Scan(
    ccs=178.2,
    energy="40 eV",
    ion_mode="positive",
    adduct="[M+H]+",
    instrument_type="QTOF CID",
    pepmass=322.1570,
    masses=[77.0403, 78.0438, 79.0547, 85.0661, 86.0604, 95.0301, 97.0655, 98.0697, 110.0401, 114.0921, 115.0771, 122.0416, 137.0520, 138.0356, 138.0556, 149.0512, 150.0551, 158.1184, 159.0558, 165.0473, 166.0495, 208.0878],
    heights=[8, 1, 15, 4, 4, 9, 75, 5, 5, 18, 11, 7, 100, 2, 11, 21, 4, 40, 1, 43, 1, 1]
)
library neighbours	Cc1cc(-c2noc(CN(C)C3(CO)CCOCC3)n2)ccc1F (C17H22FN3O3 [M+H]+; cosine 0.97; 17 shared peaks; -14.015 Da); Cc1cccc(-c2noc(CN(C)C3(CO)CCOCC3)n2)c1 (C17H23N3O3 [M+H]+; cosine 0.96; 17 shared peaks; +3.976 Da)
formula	C16H20FN3O3
fragments	165.0473 C8H6FN2O+, 158.1184 C8H16NO2+, 149.0512 C8H6FN2+, 137.0520 C7H6FN2+, 97.0655 C6H9O+
smiles	CN(Cc1nc(-c2ccc(F)cc2)no1)C1(CO)CCOCC1
